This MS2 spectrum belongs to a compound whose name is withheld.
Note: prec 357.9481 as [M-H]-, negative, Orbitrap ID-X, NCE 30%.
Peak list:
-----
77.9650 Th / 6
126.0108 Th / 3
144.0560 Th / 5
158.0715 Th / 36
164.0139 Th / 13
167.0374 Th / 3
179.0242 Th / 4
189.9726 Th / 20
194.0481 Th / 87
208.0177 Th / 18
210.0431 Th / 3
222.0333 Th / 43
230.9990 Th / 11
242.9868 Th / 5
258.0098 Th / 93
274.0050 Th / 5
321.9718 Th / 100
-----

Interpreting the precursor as [M-H]- gives M = 357.9481 + 1.0073, i.e. 358.9554 Da.
Note: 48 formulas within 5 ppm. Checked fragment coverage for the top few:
C7H13Cl2FNO6PS -2.4 ppm, 57%
C8H11ClN3O5PS2 -3.5 ppm, 83%
C9H11Cl2N3O4S2 -4.0 ppm, 99%
Only C9H11Cl2N3O4S2 explains m/z 222.0333, assigning it to C9H8N3O2S-; C8H11ClN3O5PS2 does not.
Selected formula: C9H11Cl2N3O4S2 (error -4.0 ppm, RDBE 5).
How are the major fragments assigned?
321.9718 C9H9ClN3O4S2-, loss of hydrogen chloride (ClH)
258.0098 C9H9ClN3O2S-, loss of ClHO2S
222.0333 C9H8N3O2S-, loss of Cl2H2O2S
208.0177 C8H6N3O2S-, loss of CH4Cl2O2S
189.9726 C6H5ClNO2S-, loss of C3H5ClN2O2S
Compound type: Thiadiazines / Benzothiadiazines
Annotated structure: methyclothiazide (C9H11Cl2N3O4S2), CN1C(CCl)Nc2cc(Cl)c(S(N)(=O)=O)cc2S1(=O)=O
